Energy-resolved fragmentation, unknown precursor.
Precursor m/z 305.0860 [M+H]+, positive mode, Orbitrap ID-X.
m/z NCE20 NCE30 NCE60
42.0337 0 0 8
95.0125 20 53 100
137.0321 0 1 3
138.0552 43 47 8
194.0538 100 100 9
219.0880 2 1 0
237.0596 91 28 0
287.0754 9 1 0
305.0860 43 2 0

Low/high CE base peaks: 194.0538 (C6H7F3N3O+) / 95.0125 (C5H3O2+).
1. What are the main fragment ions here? 237.0596 C7H8F3N4O2+; 194.0538 C6H7F3N3O+; 138.0552 C7H8NO2+; 95.0125 C5H3O2+
2. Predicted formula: C11H11F3N4O3
3. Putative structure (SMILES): Cn1c(C(F)(F)F)nn(CCNC(=O)c2ccco2)c1=O
